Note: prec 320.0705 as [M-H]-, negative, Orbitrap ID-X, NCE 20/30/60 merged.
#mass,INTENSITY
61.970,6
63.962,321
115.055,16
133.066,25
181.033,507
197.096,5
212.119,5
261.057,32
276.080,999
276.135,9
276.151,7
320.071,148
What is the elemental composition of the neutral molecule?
C14H15N3O4S
Write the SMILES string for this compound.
S(=O)(=O)(Nc1cnn(C)c1C(=O)O)c1ccc2c(c1)CCC2
